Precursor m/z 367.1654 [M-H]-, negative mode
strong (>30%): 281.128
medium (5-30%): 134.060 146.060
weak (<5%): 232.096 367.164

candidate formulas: C18H28ClF3O2 (-0.9 ppm), C19H26F2N2OS (-1.9 ppm), C21H24N2O4 (-2.5 ppm), C10H25F4N6O2P (+3.8 ppm), C14H30ClN4O3P (-4.7 ppm); 32 CHNOPSFCl formulas within 5 ppm
formula: C21H24N2O4
fragments: 281.128 C17H17N2O2-, 146.060 C9H8NO-, 134.060 C8H8NO-
rdbe: 11
class: Hybrid peptides
smiles: COC(=O)CCNC(=O)C(Cc1ccccc1)NC(=O)c1ccc(C)cc1
instrument: Orbitrap ID-X
collision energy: NCE 15
